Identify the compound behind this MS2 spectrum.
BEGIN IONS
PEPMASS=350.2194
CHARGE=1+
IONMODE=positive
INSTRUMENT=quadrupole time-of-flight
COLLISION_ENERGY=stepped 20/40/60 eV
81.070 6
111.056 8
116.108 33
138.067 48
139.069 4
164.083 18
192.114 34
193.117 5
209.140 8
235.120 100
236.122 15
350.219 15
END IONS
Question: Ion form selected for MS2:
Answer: [M+H]+
Question: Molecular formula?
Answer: C17H27N5O3
Question: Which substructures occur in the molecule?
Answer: aniline nitrogen; urea; piperidine
Question: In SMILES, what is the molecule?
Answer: c1cn(C)c(=O)c(N2CCC(NC(=O)NCCC3CCCO3)CC2)n1
